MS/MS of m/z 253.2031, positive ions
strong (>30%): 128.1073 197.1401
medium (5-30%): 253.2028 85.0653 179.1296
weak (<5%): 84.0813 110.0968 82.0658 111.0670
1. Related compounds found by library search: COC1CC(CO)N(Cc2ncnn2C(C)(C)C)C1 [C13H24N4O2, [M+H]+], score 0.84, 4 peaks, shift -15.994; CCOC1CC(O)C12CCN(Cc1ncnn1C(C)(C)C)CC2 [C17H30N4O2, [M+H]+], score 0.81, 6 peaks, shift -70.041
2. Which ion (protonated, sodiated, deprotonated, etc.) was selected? [M+H]+
3. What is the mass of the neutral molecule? 252.1950
4. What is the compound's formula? C13H24N4O
5. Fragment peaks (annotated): 197.1401 C9H17N4O+, 128.1073 C7H14NO+, 85.0653 C5H9O+
6. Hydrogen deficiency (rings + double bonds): 4
7. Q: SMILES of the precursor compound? N1(Cc2ncnn2C(C)(C)C)CCC(C(C)O)C1
8. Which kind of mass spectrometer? Bruker timsTOF Pro 2
9. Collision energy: 20/40/60 eV combined
10. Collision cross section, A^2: 162.1
